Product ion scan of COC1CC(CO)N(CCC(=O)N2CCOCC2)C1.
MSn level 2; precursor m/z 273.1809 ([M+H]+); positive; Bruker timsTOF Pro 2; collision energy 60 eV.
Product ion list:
144.102 | 88 / 114.092 | 9 / 114.055 | 7 / 112.076 | 37 / 96.082 | 3 / 94.065 | 10 / 86.060 | 100 / 84.081 | 23 / 83.049 | 33 / 82.065 | 24 / 80.050 | 7 / 70.066 | 5 / 70.030 | 2 / 68.050 | 6 / 67.042 | 4
